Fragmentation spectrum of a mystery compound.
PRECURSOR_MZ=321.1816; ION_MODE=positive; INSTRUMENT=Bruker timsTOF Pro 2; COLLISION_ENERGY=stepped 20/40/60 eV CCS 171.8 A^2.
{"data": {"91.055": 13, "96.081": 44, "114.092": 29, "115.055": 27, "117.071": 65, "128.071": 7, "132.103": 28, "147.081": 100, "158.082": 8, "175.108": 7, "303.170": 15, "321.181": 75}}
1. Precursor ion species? [M+H]+
2. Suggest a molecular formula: C17H24N2O4
3. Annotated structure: O=C(NCc1cccc2c1CCOC2)N1CCC(O)C(CO)C1
